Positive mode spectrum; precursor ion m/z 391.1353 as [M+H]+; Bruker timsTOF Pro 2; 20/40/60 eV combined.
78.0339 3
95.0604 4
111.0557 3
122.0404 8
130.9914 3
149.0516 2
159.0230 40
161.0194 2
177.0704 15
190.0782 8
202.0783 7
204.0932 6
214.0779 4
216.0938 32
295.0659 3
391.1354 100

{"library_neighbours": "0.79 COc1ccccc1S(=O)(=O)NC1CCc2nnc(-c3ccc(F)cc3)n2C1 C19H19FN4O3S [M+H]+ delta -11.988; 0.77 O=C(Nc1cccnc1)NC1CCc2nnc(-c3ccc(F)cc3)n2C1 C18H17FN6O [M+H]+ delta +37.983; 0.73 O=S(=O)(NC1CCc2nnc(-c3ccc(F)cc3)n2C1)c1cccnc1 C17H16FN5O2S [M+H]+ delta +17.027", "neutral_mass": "390.1274", "candidate_formulas": "C19H22F4O2S (+0.9 ppm), C11H25Cl2FN8S (-1.0 ppm), C17H25ClFN2O3P (+1.3 ppm), C17H19FN6O2S (+1.5 ppm), C20H21F2N2O2P (-7.3 ppm); 149 CHNOPSFCl formulas within 10 ppm", "formula": "C17H19FN6O2S", "fragments": "216.0938 C12H11FN3+; 214.0779 C12H9FN3+; 204.0932 C11H11FN3+; 202.0783 C11H9FN3+; 190.0782 C10H9FN3+; 95.0604 C5H7N2+", "smiles": "CCn1cc(S(=O)(=O)NC2CCc3nnc(-c4ccc(F)cc4)n3C2)cn1"}
